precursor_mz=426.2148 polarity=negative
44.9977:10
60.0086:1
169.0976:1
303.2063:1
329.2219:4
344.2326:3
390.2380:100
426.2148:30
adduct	[M+Cl]-
candidate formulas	C15H34N7O3P (-1.7 ppm), C17H37N5OS2 (+3.7 ppm), C14H33ClF3N7 (+4.1 ppm), C21H33N3O4 (-4.4 ppm); 17 CHNOPSFCl formulas within 5 ppm
formula	C21H33N3O4
fragments	390.2380 C21H32N3O4-, 344.2326 C20H30N3O2-, 329.2219 C20H29N2O2-, 44.9977 CHO2-
neutral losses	ClH (hydrogen chloride) to 390.2380
class	Organic acids and derivatives > Peptidomimetics > Hybrid peptides
smiles	CNC(=O)C(NC(=O)C(CCCc1ccccc1)C(C)N(O)C=O)C(C)(C)C
instrument	Orbitrap ID-X
collision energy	NCE 15
